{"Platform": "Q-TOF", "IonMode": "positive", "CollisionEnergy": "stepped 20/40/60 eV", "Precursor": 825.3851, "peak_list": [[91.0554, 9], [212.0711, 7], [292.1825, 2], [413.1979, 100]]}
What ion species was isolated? [2M+H]+. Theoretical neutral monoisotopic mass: 412.1899. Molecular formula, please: C25H24N4O2. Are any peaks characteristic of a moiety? 91.0554 = benzyl/tropylium. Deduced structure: O=C(c1ccc(OCc2ccccc2)nc1)N1CCC(c2nc3ccccc3[nH]2)CC1.
